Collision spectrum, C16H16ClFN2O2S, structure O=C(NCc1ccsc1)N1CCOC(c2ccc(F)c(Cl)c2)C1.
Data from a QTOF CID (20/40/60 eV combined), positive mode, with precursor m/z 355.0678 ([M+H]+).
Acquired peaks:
97.0113 765
121.0453 41 C8H6F+
135.0515 69
136.0569 61 C8H7FN+
137.0642 113
143.0067 103
146.0530 81 C10H7F+
148.0566 149 C9H7FN+
157.0222 62 C8H7ClF+
162.0719 44 C10H9FN+
163.0797 85
171.0251 96
172.0312 90 C8H8ClFN+
198.0485 105 C10H10ClFN+
216.0591 999 C10H12ClFNO+
242.0383 123 C11H10ClFNO2+
355.0678 244 C16H17ClFN2O2S+
CCS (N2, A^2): 182.5
